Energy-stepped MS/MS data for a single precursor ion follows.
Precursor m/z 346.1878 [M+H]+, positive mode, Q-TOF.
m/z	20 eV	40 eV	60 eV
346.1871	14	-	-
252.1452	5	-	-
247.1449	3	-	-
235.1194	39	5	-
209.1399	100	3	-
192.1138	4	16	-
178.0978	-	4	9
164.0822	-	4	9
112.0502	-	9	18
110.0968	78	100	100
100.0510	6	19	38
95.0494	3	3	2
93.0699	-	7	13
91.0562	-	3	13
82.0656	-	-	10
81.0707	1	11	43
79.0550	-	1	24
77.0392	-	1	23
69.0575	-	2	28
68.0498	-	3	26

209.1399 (C10H17N4O+) is most intense at low collision energy but is overtaken by 110.0968 (C7H12N+) at high collision energy.
1. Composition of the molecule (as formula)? C17H23N5O3
2. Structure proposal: O=C(NCCc1ccco1)N1CCC(C2CC2)C1c1n[nH]c(=O)n1C
